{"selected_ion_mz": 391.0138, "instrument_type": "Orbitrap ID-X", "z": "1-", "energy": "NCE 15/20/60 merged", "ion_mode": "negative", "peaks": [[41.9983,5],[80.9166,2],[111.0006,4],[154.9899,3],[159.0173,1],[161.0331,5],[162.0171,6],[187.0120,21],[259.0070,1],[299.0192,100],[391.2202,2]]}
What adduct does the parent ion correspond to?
[M-H]-
Main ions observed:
111.0006 C6H4Cl-, 41.9983 CNO-
State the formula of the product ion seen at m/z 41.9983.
CNO-
Precursor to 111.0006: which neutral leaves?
C9H7F3N2O3S
Marker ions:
41.9983 = cyanate
What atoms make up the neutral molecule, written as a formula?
C15H12ClF3N2O3S
Determine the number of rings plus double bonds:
9
What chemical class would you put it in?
Benzoic acids and derivatives
In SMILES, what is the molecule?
O=C(NCCS(=O)(=O)c1ccc(C(F)(F)F)cn1)c1ccc(Cl)cc1
